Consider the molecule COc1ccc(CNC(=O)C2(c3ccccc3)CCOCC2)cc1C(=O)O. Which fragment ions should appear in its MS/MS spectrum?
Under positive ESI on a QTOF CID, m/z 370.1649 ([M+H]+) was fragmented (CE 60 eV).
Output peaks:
mz 133.029 intens 100 "C8H5O2+"
mz 105.035 intens 32 "C7H5O+"
mz 165.056 intens 28 "C9H9O3+"
mz 91.055 intens 24 "C7H7+"
mz 77.039 intens 21 "C6H5+"
mz 131.086 intens 14 "C10H11+"
mz 149.061 intens 14 "C9H9O2+"
mz 103.055 intens 12 "C8H7+"
Ion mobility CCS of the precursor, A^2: 184.7
